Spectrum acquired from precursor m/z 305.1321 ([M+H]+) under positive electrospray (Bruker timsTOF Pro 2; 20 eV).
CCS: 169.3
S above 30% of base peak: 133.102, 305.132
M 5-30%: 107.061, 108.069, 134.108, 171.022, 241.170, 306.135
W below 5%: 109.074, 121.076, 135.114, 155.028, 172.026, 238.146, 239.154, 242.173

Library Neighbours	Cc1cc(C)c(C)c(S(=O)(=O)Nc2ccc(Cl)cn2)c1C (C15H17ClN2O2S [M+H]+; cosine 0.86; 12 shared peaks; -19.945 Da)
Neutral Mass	304.1245
Formula	C16H20N2O2S
Precursor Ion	C16H21N2O2S+
Fragments	171.022 C6H7N2O2S+, 133.102 C10H13+, 108.069 C6H8N2+, 107.061 C6H7N2+
Smiles	c1(C)cccnc1NS(=O)(=O)c1c(C)c(C)cc(C)c1C
